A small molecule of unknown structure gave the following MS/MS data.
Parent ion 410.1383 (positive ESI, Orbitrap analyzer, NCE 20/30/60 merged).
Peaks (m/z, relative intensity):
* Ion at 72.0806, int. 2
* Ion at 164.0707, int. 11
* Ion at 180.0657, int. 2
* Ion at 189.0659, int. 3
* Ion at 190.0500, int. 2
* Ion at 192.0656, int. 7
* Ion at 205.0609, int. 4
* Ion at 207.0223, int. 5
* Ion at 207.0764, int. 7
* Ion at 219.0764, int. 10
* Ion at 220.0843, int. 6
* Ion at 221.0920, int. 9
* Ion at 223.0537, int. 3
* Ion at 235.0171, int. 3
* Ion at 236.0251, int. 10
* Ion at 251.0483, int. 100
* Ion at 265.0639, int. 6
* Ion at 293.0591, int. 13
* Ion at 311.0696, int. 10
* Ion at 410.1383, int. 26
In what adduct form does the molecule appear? [M+H]+
Best-fit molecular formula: C18H23N3O6S
Propose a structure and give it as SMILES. COc1cc2[nH]c(CSCC(=O)NC(C(=O)O)C(C)C)nc(=O)c2cc1OC
